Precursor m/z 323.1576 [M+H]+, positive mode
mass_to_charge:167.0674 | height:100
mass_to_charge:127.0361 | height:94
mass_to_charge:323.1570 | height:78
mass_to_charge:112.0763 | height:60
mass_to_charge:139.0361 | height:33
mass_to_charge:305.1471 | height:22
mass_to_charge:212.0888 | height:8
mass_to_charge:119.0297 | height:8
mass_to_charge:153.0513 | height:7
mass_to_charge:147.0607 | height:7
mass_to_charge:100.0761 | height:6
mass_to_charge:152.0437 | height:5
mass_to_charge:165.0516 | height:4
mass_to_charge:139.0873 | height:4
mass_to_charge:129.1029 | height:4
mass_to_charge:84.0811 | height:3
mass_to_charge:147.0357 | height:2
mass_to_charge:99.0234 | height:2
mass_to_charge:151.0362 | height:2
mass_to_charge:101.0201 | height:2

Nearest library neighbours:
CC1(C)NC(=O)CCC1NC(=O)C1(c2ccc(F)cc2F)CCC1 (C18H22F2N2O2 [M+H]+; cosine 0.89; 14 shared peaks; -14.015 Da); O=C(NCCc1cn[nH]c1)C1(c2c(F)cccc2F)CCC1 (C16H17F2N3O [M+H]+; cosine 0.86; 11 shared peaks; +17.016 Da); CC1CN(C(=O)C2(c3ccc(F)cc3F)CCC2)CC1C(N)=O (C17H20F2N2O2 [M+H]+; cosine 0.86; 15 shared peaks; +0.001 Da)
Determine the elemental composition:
C17H20F2N2O2
Major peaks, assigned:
305.1471 C17H19F2N2O+; 167.0674 C10H9F2+; 139.0361 C8H5F2+; 127.0361 C7H5F2+; 112.0763 C6H10NO+
Functional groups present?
amide, lactam, benzene ring, aryl fluoride
Structure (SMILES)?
O=C1NCCCC1CNC(=O)C1(c2ccc(F)cc2F)CCC1
Which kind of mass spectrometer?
Bruker timsTOF Pro 2
CE:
stepped 20/40/60 eV
Collision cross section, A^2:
173.2
